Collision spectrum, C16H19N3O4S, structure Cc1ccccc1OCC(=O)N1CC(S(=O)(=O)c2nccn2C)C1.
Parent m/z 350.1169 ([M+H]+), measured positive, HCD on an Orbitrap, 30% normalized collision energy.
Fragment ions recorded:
68.0493 <6> "C4H6N+"
83.0602 <75> "C4H7N2+"
95.0602 <11>
96.0680 <17>
109.0758 <6>
121.0649 <16> "C8H9O+"
121.0758 <81>
125.0708 <12>
129.0114 <4> "C4H5N2OS+"
136.0867 <25>
139.0864 <7>
147.0221 <9> "C4H7N2O2S+"
147.0676 <6> "C9H9NO+"
179.1052 <100>
185.0378 <100> "C7H9N2O2S+"
186.0912 <3> "C12H12NO+"
204.1020 <5> "C12H14NO2+"
214.0644 <9> "C8H12N3O2S+"
286.1552 <17>
350.1162 <17> "C16H20N3O4S+"
